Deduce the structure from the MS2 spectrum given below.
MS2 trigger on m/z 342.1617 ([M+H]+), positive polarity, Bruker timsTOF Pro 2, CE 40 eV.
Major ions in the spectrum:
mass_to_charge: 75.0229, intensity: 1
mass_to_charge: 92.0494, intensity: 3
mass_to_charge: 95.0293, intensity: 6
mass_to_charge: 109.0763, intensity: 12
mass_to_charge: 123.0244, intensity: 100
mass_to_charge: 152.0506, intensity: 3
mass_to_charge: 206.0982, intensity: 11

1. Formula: C19H20FN3O2
2. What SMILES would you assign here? O=C(NCc1cccnc1)C1CCN(C(=O)c2ccccc2F)CC1
